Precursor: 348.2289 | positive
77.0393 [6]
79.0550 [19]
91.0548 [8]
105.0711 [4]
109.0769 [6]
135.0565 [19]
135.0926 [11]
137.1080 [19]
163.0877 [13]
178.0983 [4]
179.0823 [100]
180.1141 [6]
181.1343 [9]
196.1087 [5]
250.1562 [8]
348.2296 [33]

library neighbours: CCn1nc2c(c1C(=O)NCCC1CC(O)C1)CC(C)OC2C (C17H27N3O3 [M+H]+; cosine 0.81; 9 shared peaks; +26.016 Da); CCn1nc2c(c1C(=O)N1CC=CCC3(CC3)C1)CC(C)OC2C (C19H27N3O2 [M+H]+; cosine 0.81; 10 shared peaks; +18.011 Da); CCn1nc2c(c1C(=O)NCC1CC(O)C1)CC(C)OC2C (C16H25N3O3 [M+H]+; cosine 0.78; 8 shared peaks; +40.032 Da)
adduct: [M+H]+
formula: C19H29N3O3
smiles: C1c2c(nn(CC)c2C(=O)NC2CC3(CC(CO)C3)C2)C(C)OC1C
instrument: Bruker timsTOF Pro 2
collision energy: 40 eV
ccs: 196.6
